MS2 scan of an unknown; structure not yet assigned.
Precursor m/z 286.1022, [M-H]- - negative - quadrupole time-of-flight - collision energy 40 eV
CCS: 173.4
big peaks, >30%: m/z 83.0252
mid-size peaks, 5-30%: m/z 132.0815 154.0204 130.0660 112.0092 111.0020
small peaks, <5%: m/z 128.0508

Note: [M-H]- assumed; M = 286.1022 + 1.0073 = 287.1095 Da.
Candidates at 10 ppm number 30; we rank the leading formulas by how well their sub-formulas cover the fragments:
C15H17N3OS +0.8 ppm, 95%
C12H18FN3O2S -3.1 ppm, 95%
C7H16ClF2N7O +7.6 ppm, 92%
C8H22N3O4PS +9.1 ppm, 92%
Fragment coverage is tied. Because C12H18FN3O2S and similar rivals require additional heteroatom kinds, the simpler C15H17N3OS is chosen (+0.8 ppm; RDBE 9).
Explaining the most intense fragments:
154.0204 C6H6N2OS-, loss of C9H10N
132.0815 C9H10N-, loss of C6H6N2OS
130.0660 C9H8N-, loss of C6H8N2OS
112.0092 C4H4N2S-, loss of C11H12NO
111.0020 C4H3N2S-, loss of C11H13NO
Each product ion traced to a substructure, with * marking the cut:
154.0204 *Cc1csc(NC(C)=O)n1
132.0815 *N1CCCc2ccccc21
130.0660 *N1CCCc2ccccc21
112.0092 *Cc1csc(N*)n1
Identified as CC(=O)Nc1nc(CN2CCCc3ccccc32)cs1 (molecular formula C15H17N3OS).
